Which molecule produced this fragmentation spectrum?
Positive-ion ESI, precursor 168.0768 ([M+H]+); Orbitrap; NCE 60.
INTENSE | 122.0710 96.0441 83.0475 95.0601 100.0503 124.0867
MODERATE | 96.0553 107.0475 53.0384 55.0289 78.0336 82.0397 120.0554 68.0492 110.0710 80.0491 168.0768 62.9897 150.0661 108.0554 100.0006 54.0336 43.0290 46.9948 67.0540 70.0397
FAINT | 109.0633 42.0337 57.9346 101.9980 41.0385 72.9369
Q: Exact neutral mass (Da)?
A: 167.0695
Q: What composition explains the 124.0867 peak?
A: C6H10N3+
Q: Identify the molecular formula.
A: C7H9N3O2
Q: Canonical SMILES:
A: n12cnnc1CCC(C(=O)O)C2
